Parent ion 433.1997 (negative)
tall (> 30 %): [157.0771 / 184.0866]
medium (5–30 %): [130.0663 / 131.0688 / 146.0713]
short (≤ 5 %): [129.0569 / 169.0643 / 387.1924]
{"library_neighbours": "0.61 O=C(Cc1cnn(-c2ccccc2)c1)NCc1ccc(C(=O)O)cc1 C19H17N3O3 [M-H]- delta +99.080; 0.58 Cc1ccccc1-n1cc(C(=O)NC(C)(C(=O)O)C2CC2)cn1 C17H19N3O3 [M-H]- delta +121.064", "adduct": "[M+HCOO]-", "candidate_formulas": "C18H35ClF2O2S (+0.2 ppm), C22H24N6O (+0.9 ppm), C19H34ClN2O2P (-8.1 ppm); 77 CHNOPSFCl formulas within 10 ppm", "formula": "C22H24N6O", "fragments": "387.1924 C22H23N6O-; 184.0866 C11H10N3-; 157.0771 C10H9N2-; 146.0713 C8H8N3-; 130.0663 C9H8N-", "groups": "urea, benzene ring, pyridine, piperidine, pyrazole", "smiles": "O=C(NC1CCN(c2ccccn2)CC1)N1Cc2cnn(-c3ccccc3)c2C1", "instrument": "Bruker timsTOF Pro 2", "collision_energy": "40 eV", "ccs": "281.3"}
